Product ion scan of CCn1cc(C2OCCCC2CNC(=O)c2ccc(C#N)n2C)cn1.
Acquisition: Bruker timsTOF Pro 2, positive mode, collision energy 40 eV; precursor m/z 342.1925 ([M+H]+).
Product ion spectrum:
[[81.046,4] C4H5N2+|[94.066,5] C6H8N+|[97.066,11] C6H9O+|[97.077,5] C5H9N2+|[107.061,5] C6H7N2+|[109.077,25] C6H9N2+|[121.077,7] C7H9N2+|[132.082,4] C9H10N+|[133.041,69] C7H5N2O+|[135.093,11] C8H11N2+|[147.093,5] C9H11N2+|[149.108,50] C9H13N2+|[163.124,11] C10H15N2+|[175.124,8] C11H15N2+|[181.134,100] C10H17N2O+|[193.135,17] C11H17N2O+]
